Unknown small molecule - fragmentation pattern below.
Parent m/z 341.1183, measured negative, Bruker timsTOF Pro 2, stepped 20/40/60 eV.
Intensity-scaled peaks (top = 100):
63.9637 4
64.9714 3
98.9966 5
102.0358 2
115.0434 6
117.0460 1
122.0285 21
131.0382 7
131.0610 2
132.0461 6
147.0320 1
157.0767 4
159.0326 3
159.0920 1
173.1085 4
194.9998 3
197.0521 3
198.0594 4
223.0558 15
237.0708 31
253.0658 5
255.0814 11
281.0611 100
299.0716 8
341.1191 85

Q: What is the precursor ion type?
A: [M-H]-
Q: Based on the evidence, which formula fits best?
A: C15H22N2O5S
Q: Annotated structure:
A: c1ccc(S(=O)(=O)NC(C)C)cc1C(=O)NCC(=O)OC(C)C
Q: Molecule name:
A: propan-2-yl 2-({3-[(propan-2-yl)sulfamoyl]phenyl}formamido)acetate
